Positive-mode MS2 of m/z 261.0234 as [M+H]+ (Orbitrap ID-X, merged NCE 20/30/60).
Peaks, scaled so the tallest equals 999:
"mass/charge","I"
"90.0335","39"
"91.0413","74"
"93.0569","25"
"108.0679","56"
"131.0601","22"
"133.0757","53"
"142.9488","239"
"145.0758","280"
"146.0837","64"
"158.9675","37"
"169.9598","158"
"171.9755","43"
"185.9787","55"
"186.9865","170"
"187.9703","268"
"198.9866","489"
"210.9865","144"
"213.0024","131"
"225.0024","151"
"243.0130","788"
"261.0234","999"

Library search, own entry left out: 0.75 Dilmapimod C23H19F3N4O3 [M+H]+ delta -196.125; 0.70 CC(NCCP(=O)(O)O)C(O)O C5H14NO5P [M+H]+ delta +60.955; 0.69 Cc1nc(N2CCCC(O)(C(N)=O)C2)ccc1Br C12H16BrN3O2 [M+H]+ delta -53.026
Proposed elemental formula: C9H13BrN2O2
Fragment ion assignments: 243.0130 C9H12BrN2O+, 198.9866 C7H8BrN2+, 145.0758 C9H9N2+
Neutral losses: H2O (water) to 243.0130
What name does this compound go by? 2-[(5-bromo-6-methylpyridin-2-yl)amino]propane-1,3-diol
Output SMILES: Cc1nc(NC(CO)CO)ccc1Br
